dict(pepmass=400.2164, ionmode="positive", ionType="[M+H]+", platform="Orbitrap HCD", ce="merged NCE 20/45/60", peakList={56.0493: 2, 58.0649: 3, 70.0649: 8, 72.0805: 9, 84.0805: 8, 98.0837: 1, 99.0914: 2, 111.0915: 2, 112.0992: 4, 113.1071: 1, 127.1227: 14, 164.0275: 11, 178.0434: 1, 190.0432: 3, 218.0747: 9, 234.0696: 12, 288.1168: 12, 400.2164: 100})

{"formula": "C21H29N5OS", "smiles": "CCN1CCN(CC#CCOC2CCN(c3nc4cnccc4s3)CC2)CC1"}
